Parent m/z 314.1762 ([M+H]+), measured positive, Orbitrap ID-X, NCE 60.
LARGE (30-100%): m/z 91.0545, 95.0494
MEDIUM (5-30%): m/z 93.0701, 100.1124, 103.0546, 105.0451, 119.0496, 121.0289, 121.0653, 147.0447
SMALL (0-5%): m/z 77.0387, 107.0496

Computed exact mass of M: 313.1678
Give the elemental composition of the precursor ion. C19H24NO3+
Write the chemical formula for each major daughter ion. 147.0447 C9H7O2+, 121.0653 C8H9O+, 121.0289 C7H5O2+, 119.0496 C8H7O+, 103.0546 C8H7+, 95.0494 C6H7O+, 93.0701 C7H9+, 91.0545 C7H7+
m/z 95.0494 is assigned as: C6H7O+
Proposed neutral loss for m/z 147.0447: C10H17NO
Signature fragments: 77.0387 = phenyl
Provide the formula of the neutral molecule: C19H23NO3
What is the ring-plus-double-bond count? 9
Structural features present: amide, benzene ring
Identify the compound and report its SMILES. c1ccccc1OCCOc1ccccc1C(=O)N(CC)CC
